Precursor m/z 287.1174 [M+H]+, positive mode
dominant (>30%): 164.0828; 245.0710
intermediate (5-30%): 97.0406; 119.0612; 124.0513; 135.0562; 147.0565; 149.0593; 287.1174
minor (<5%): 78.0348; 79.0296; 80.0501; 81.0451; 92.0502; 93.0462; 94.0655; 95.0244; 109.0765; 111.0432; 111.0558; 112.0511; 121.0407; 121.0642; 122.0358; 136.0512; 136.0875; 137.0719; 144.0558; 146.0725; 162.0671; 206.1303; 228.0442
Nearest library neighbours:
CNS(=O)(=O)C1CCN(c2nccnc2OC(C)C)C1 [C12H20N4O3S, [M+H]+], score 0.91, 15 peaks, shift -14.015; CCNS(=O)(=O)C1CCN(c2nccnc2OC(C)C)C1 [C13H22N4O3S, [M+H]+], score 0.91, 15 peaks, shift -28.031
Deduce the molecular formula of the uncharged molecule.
C11H18N4O3S
Which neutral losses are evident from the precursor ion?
C3H6 (propene) to 245.0710
What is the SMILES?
CC(C)Oc1nccnc1N1CCC(S(N)(=O)=O)C1
Instrument:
Bruker timsTOF Pro 2
Energy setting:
20/40/60 eV combined
CCS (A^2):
162.7
